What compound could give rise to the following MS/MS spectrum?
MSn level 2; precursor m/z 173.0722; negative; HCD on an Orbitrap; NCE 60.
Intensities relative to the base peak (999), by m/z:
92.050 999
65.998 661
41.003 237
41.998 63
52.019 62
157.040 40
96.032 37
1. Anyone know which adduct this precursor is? [M-H]-
2. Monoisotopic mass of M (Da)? 174.0793
3. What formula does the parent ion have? C10H9N2O-
4. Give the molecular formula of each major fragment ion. 92.050 C6H6N-, 65.998 C3NO-, 41.003 C2HO-
5. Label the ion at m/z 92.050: C6H6N-
6. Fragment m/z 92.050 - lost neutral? C4H3NO
7. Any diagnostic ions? 41.998 = cyanate
8. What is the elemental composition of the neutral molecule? C10H10N2O
9. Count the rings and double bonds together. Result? 7
10. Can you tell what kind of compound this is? Organoheterocyclic compounds > Azolines > Pyrazolines
11. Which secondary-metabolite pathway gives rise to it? Alkaloids > Anthranilic acid alkaloids > Quinazoline alkaloids
12. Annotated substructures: lactam; benzene ring
13. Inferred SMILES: CC1=NN(c2ccccc2)C(=O)C1
14. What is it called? edaravone
15. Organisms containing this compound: Homo sapiens
